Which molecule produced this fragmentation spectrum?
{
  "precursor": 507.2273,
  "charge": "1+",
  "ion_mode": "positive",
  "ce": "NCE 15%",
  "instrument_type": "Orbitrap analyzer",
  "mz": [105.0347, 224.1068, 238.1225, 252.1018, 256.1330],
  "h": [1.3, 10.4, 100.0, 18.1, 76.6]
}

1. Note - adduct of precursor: [M+H]+
2. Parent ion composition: C32H31N2O4+
3. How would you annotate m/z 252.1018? C16H14NO2+
4. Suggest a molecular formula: C32H30N2O4
5. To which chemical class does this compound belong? Organic acids and derivatives / Carboxylic acids and derivatives
6. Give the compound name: Asperphenamate
7. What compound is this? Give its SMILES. O=C(NC(COC(=O)C(Cc1ccccc1)NC(=O)c1ccccc1)Cc1ccccc1)c1ccccc1
